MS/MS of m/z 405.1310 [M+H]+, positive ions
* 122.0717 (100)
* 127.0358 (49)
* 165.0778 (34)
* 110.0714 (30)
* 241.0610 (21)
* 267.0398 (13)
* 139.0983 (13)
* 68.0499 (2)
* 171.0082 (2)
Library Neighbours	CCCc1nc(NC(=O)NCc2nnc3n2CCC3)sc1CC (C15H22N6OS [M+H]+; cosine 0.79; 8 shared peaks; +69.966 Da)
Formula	C18H18F2N6OS
Precursor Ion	C18H19F2N6OS+
Fragments	267.0398 C12H9F2N2OS+; 241.0610 C11H11F2N2S+; 165.0778 C7H9N4O+; 122.0717 C6H8N3+; 110.0714 C5H8N3+
Smiles	Cc1nc(NC(=O)NCc2nnc3n2CCC3)sc1Cc1ccc(F)cc1F
Instrument	Bruker timsTOF Pro 2
Collision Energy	60 eV
Ccs	201.7
